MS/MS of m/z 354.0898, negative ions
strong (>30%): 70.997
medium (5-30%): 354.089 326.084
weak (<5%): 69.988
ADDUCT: [M-H]-
NEUTRAL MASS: 355.0966
CANDIDATE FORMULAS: C11H19F5NO4P (-0.3 ppm), C16H16F3N3OS (+1.3 ppm), C13H17F4N3O2S (-1.9 ppm), C12H22ClF4NO2S (-7.1 ppm), C10H21ClF3N3O3S (+7.5 ppm); 96 CHNOPSFCl formulas within 10 ppm
FORMULA: C16H16F3N3OS
SMILES: Cc1nnsc1C(=O)NC1CCCC1c1ccccc1C(F)(F)F
INSTRUMENT: Bruker timsTOF Pro 2
COLLISION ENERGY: stepped 20/40/60 eV
CCS: 176.4
